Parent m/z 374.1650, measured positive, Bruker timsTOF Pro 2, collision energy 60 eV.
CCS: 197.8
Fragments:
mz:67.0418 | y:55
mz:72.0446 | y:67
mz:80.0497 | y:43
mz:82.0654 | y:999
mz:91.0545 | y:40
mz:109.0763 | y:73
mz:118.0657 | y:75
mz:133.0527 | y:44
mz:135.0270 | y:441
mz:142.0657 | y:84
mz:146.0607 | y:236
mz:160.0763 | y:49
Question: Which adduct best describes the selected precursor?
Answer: [M+H]+
Question: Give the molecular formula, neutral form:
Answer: C18H23N5O2S
Question: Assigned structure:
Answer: C1CC(C(=O)N(C)C)N(Cc2nnc(C(=O)Nc3ccc(C)cc3)s2)C1
Question: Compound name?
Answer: 5-{[2-(dimethylcarbamoyl)pyrrolidin-1-yl]methyl}-N-(4-methylphenyl)-1,3,4-thiadiazole-2-carboxamide
